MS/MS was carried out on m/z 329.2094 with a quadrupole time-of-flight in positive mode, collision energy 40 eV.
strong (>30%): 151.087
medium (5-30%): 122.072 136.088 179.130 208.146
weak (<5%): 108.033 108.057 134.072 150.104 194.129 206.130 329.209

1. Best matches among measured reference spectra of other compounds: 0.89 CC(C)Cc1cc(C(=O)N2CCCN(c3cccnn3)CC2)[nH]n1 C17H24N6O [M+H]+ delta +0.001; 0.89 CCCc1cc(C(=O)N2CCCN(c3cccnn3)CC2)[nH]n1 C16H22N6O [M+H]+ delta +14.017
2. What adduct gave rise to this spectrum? [M+H]+
3. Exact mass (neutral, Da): 328.2012
4. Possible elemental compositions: C16H29ClN4O (-2.6 ppm), C17H24N6O (+2.9 ppm), C16H28N2O5 (+7.0 ppm); 24 CHNOPSFCl formulas within 10 ppm
5. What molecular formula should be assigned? C17H24N6O
6. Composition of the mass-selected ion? C17H25N6O+
7. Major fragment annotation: 151.087 C8H11N2O+; 136.088 C7H10N3+; 122.072 C6H8N3+
8. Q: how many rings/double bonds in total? 9
9. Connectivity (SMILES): CC(C)Cc1cc(C(=O)N2CCCN(c3ncccn3)CC2)[nH]n1
10. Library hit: 1-[3-(2-methylpropyl)-1H-pyrazole-5-carbonyl]-4-(pyrimidin-2-yl)-1,4-diazepane
